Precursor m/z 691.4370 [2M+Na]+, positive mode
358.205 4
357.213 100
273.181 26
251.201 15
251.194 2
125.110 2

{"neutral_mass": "334.2230", "formula": "C15H26N8O", "groups": "tertiary amine; piperazine", "smiles": "CCCCn1nnnc1CN1CCN(C(C)c2nc(C)no2)CC1", "instrument": "Bruker timsTOF Pro 2", "collision_energy": "20/40/60 eV combined"}
